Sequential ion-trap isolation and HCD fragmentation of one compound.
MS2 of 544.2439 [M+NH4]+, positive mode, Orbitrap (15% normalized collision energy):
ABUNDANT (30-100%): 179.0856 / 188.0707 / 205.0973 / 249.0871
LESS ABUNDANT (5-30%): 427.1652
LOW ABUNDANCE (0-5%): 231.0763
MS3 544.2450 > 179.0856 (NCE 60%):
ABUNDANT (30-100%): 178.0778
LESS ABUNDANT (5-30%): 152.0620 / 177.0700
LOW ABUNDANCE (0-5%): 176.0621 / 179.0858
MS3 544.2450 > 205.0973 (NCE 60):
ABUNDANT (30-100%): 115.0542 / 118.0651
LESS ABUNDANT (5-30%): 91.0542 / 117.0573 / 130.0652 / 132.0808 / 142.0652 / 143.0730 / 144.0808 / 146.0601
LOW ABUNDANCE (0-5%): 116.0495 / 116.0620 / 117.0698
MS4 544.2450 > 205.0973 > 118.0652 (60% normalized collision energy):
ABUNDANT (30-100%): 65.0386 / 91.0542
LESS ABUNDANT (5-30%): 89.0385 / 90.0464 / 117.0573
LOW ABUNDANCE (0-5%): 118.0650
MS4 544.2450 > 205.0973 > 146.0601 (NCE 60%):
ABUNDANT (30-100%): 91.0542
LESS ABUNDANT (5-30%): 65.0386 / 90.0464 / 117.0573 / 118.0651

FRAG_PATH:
C31H34N3O6+ -(C17H23N3O6)-> C14H11+
C31H34N3O6+ -(C20H21NO4)-> C11H13N2O2+ -(C3H5NO2)-> C8H8N+
C31H34N3O6+ -(C20H21NO4)-> C11H13N2O2+ -(C2H5NO)-> C9H8NO+
Based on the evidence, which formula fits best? C31H30N2O6. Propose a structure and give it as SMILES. CC(C)(C)OC(=O)n1cc(CC(NC(=O)OCC2c3ccccc3-c3ccccc32)C(=O)O)c2ccccc21. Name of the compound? Fmoc-D-Trp(Boc)-OH.
